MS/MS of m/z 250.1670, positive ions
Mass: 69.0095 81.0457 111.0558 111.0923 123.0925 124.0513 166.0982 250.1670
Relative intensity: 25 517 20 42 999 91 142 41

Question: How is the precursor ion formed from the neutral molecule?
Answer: [M+H]+
Question: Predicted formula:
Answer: C12H19N5O
Question: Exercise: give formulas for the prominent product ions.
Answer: 124.0513 C5H6N3O+, 123.0925 C7H11N2+, 81.0457 C4H5N2+
Question: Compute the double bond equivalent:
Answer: 6
Question: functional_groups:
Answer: pyrazole
Question: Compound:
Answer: 3-(propan-2-yl)-N-[(1-propyl-1H-pyrazol-4-yl)methyl]-1,2,4-oxadiazol-5-amine
Question: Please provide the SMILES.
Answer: CCCn1cc(CNc2nc(C(C)C)no2)cn1
Question: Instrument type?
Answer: Bruker timsTOF Pro 2
Question: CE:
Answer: stepped 20/40/60 eV
Question: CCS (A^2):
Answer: 165.2
